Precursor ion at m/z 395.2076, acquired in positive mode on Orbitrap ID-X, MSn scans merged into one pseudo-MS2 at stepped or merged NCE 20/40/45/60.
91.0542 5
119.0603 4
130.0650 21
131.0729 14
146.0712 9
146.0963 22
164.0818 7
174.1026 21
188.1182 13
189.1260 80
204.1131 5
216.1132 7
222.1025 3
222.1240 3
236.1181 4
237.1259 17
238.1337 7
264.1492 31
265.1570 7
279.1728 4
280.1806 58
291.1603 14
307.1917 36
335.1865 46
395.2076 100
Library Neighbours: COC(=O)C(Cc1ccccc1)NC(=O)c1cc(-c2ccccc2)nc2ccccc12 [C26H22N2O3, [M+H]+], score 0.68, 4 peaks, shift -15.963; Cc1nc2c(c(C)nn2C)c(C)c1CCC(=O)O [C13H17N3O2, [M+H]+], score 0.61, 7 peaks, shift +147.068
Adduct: [M+H]+
Neutral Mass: 394.2005
Formula: C22H26N4O3
Precursor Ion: C22H27N4O3+
Fragments: 335.1865 C20H23N4O+, 307.1917 C19H23N4+, 189.1260 C11H15N3+
Rdbe: 12
Smiles: COC(=O)C(Cc1ccccc1)NC(=O)c1cc(C(C)C)nc2c1c(C)nn2C
Name: EiM08-20278
